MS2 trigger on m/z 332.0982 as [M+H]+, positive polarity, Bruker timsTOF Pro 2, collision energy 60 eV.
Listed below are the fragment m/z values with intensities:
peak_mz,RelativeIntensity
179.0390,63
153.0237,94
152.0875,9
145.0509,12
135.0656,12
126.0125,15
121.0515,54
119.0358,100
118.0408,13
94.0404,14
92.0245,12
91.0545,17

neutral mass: 331.0903
precursor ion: C15H15FN5OS+
formula: C15H14FN5OS
groups: amide, thioether, benzene ring, imidazole, pyrimidine, aryl fluoride
name: N-(5-fluoro-2-methylphenyl)-2-(9H-purin-6-ylsulfanyl)propanamide
smiles: Cc1ccc(F)cc1NC(=O)C(C)Sc1ncnc2[nH]cnc12
